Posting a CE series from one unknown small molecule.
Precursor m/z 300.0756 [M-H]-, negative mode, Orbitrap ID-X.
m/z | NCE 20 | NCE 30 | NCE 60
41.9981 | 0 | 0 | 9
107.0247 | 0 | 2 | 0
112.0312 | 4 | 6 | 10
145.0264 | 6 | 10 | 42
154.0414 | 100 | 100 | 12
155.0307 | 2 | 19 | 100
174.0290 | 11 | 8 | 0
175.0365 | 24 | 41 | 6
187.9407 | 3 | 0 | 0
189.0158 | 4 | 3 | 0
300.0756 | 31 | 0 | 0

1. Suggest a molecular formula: C13H11F4N3O
2. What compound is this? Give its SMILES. OC(CNc1ncc(F)cn1)c1ccc(C(F)(F)F)cc1
